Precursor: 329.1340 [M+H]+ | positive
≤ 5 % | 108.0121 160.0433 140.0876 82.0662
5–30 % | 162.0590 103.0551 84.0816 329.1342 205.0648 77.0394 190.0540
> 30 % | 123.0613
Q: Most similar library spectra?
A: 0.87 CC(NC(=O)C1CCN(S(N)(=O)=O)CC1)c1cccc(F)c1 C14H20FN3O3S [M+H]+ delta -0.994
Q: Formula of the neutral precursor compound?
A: C15H21FN2O3S
Q: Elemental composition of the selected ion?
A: C15H22FN2O3S+
Q: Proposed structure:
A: Cc1ccc(CNC(=O)C2CCN(S(C)(=O)=O)CC2)cc1F
Q: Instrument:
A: Bruker timsTOF Pro 2
Q: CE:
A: stepped 20/40/60 eV
Q: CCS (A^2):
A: 174.8
